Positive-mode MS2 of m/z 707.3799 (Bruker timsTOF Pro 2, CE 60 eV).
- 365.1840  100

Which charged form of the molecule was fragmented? [2M+Na]+. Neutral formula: C20H26N2O3. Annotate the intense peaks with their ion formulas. 365.1840 C20H26N2NaO3+.
